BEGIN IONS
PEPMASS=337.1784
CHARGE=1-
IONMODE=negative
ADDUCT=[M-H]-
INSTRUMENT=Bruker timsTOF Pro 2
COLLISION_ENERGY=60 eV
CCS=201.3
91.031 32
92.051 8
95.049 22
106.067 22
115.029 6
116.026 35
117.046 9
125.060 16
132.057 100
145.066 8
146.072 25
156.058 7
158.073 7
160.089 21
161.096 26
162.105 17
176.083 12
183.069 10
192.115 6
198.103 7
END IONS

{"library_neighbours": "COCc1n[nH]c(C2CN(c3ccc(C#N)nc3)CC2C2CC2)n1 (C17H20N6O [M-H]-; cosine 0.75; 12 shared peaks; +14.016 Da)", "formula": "C18H22N6O", "precursor_ion": "C18H21N6O-", "fragments": "146.072 C8H8N3-, 132.057 C7H6N3-, 116.026 C6H2N3-, 106.067 C7H8N-, 91.031 C5H3N2-", "smiles": "COCc1n[nH]c(C2CN(c3ccc(C#N)c(C)n3)CC2C2CC2)n1"}
